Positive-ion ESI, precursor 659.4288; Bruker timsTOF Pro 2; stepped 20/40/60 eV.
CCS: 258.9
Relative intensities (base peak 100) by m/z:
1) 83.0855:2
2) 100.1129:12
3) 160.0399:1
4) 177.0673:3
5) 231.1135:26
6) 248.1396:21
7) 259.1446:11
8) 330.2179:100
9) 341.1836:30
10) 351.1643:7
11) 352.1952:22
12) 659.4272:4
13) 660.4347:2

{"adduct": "[2M+H]+", "neutral_mass": "329.2103", "formula": "C19H27N3O2", "precursor_ion": "C38H55N6O4+", "fragments": "330.2179 C19H28N3O2+, 248.1396 C13H18N3O2+, 231.1135 C13H15N2O2+", "groups": "amide, urea, benzene ring, pyrrolidine", "smiles": "O=C(NCc1cccc(C(=O)N2CCCC2)c1)NC1CCCCC1"}
